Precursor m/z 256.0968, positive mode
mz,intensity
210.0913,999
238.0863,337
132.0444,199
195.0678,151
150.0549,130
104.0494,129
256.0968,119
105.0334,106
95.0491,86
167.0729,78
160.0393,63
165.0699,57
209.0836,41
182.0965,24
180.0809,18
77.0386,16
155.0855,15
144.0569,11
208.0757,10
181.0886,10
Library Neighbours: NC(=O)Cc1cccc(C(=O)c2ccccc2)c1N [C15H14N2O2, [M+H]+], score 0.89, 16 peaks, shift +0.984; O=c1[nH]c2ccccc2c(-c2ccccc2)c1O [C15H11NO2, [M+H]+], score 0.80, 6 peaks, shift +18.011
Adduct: [M+H]+
Candidate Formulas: C15H13NO3 (-0.1 ppm), C6H15FN5O3P (-0.5 ppm), C13H15F2NS (+0.8 ppm), C7H15ClFN5O2 (-1.2 ppm), C9H14N5O2P (+4.0 ppm); 12 CHNOPSFCl formulas within 5 ppm
Formula: C15H13NO3
Diagnostic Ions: 105.0334 = benzoyl
Smiles: Nc1c(CC(=O)O)cccc1C(=O)c1ccccc1
Name: Amfenac
Instrument: Orbitrap ID-X
Collision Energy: NCE 20/30/60 merged
